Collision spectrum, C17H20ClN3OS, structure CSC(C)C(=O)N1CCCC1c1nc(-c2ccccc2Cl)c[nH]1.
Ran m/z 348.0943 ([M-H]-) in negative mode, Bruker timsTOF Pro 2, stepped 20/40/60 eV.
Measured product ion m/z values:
* 177.0228/2
* 181.0773/6
* 216.0462/3
* 217.0539/25
* 218.0512/4
* 229.0543/17
* 246.0806/75
* 302.1075/5
* 348.0942/100
Collision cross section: 182.0
